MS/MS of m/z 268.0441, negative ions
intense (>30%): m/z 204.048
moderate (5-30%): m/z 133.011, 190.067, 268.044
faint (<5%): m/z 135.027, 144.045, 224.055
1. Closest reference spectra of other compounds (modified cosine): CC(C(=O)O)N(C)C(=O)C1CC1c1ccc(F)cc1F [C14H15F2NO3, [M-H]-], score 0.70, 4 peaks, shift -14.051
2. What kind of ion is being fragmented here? [M-H]-
3. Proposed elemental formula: C12H12FNO3S
4. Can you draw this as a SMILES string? O=C(O)C1CSC(Cc2ccccc2F)C(=O)N1
5. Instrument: Orbitrap ID-X
6. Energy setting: NCE 20
